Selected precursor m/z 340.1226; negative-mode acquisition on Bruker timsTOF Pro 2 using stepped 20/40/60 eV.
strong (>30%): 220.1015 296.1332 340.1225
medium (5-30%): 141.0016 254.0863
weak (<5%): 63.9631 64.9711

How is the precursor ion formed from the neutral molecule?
[M-H]-
Which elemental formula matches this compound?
C16H23NO5S
Formula, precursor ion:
C16H22NO5S-
Determine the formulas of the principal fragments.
296.1332 C15H22NO3S-, 254.0863 C12H16NO3S-, 220.1015 C9H18NO3S-, 141.0016 C6H5O2S-, 63.9631 O2S-
Canonical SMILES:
CCCOC1CCCN(S(=O)(=O)c2cccc(C(=O)O)c2)CC1
